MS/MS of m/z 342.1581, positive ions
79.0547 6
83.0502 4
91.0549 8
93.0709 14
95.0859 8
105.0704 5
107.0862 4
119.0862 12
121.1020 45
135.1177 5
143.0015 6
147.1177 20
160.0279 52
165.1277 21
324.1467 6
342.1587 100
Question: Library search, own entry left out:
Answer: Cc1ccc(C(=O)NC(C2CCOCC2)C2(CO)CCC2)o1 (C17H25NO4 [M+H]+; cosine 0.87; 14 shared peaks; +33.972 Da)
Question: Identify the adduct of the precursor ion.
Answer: [M+H]+
Question: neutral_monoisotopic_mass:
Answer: 341.1506
Question: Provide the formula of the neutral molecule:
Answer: C16H24ClN3O3
Question: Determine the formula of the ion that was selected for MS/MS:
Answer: C16H25ClN3O3+
Question: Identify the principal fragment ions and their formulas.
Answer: 165.1277 C11H17O+; 160.0279 C5H7ClN3O+; 147.1177 C11H15+; 121.1020 C9H13+; 119.0862 C9H11+; 95.0859 C7H11+; 93.0709 C7H9+; 91.0549 C7H7+
Question: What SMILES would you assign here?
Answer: Cn1ncc(Cl)c1C(=O)NC(C1CCOCC1)C1(CO)CCC1
Question: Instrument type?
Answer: Bruker timsTOF Pro 2
Question: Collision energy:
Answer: 20 eV
Question: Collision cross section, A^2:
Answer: 183.8
